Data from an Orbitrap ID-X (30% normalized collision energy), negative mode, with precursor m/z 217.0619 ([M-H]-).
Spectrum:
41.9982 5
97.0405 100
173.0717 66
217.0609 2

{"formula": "C11H10N2O3", "fragments": "173.0717 C10H9N2O-; 97.0405 C4H5N2O-; 41.9982 CNO-", "neutral_losses": "CO2 (carbon dioxide) to 173.0717", "smiles": "Cc1c[nH]c(=O)n1-c1cccc(C(=O)O)c1"}
